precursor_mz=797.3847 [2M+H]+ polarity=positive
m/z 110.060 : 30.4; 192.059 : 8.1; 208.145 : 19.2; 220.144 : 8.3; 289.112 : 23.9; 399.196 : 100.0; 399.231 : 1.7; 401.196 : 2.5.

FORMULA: C20H26N6OS
GROUPS: lactam; thiophene; pyrazole; pyrimidine
SMILES: CCc1cc2c(NCC3CC(=O)N(C)C3c3c(C)nn(C)c3C)ncnc2s1
INSTRUMENT: Bruker timsTOF Pro 2
COLLISION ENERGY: 20/40/60 eV combined
CCS: 284.4
